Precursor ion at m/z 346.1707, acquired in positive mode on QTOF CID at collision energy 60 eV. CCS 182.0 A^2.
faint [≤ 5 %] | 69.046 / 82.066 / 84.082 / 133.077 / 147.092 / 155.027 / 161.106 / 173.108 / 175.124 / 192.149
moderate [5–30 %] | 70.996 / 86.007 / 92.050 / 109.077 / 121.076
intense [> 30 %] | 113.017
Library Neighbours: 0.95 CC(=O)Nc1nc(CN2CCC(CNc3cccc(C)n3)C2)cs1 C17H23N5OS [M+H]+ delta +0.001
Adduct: [M+H]+
Candidate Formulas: C17H23N5OS (+3.2 ppm), C13H29ClFN3O2S (-5.4 ppm), C11H26Cl2FN7 (+6.8 ppm), C21H25ClFN (-7.3 ppm), C10H24FN5O7 (-7.4 ppm); 45 CHNOPSFCl formulas within 10 ppm
Formula: C17H23N5OS
Fragments: 155.027 C6H7N2OS+; 147.092 C9H11N2+; 133.077 C8H9N2+; 121.076 C7H9N2+; 113.017 C4H5N2S+; 109.077 C6H9N2+; 92.050 C6H6N+; 86.007 C3H4NS+
Smiles: CC(=O)Nc1nc(CN2CCC(CNc3cc(C)ccn3)C2)cs1
